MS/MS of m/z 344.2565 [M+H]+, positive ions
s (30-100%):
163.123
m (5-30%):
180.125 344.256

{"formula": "C18H29N7", "smiles": "Cc1nc(CN2CCN(Cc3cn(C)nc3C3CCCC3)CC2)n[nH]1", "instrument": "Bruker timsTOF Pro 2", "collision_energy": "20 eV", "ccs": "191.4"}
